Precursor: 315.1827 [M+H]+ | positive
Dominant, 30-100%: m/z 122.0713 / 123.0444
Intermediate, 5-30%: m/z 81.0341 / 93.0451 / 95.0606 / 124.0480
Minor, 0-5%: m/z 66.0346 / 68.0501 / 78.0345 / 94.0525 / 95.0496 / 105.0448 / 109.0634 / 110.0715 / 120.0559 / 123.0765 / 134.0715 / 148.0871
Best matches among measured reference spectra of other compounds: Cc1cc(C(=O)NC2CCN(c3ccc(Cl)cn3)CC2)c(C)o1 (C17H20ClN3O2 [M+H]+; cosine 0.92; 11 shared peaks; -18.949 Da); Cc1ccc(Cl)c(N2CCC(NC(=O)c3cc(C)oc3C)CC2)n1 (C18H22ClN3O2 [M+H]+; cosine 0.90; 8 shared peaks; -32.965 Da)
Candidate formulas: C14H23FN4O3 (0.0 ppm), C11H28Cl2N6 (+0.6 ppm), C17H22N4O2 (+3.7 ppm), C13H27FO7 (+4.3 ppm), C14H26N4O2S (-7.1 ppm); 26 CHNOPSFCl formulas within 10 ppm
Proposed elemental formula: C17H22N4O2
Please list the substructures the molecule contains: amide; piperidine; furan; pyrimidine
Identify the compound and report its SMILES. Cc1cc(C(=O)NC2CCN(c3ncncc3C)CC2)c(C)o1
Instrument: Bruker timsTOF Pro 2
Collision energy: 60 eV
